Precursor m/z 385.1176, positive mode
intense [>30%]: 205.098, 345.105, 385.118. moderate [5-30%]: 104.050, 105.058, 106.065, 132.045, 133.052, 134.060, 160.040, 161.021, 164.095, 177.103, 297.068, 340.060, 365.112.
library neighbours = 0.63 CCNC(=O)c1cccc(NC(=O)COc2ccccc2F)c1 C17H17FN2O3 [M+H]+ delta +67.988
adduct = [M+H]+
formula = C18H16F4N2O3
fragments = 345.105 C18H15F2N2O3+; 340.060 C16H10F4NO3+; 297.068 C16H10FN2O3+; 160.040 C9H6NO2+; 134.060 C8H8NO+
name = N-ethyl-3-{2-[2-fluoro-4-(trifluoromethyl)phenoxy]acetamido}benzamide
smiles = CCNC(=O)c1cccc(NC(=O)COc2ccc(C(F)(F)F)cc2F)c1
instrument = Bruker timsTOF Pro 2
collision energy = 20/40/60 eV combined
ccs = 195.7
